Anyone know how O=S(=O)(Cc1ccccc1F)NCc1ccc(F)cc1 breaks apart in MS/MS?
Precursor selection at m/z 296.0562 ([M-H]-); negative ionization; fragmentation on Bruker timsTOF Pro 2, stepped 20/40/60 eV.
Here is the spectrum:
mz 63.9624 abund 5
mz 95.0300 abund 5
mz 109.0454 abund 6
mz 116.0502 abund 10
mz 167.0042 abund 6
mz 173.0075 abund 4
mz 187.0106 abund 6
mz 200.0881 abund 9
mz 210.0723 abund 6
mz 212.0887 abund 6
mz 228.0830 abund 100
mz 276.0502 abund 3
mz 296.0560 abund 18
